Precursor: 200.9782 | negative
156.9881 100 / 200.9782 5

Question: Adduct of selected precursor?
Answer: [M-H]-
Question: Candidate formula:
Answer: C8H7ClO2S
Question: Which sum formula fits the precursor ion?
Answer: C8H6ClO2S-
Question: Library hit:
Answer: 5-chloro-4-cyclopropylthiophene-2-carboxylic acid
Question: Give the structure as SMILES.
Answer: O=C(O)c1cc(C2CC2)c(Cl)s1
Question: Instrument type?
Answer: Orbitrap ID-X
Question: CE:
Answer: 15% (normalized)
